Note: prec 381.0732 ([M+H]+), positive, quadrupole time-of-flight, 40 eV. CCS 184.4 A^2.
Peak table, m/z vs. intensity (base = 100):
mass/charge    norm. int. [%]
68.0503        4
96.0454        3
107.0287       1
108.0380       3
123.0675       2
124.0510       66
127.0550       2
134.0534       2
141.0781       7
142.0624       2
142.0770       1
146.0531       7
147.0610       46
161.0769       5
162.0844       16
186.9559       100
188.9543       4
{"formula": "C16H18BrFN4O", "smiles": "Cc1c(C(=O)NC(CC2CC2)c2cc(F)cc(Br)c2)nnn1C"}
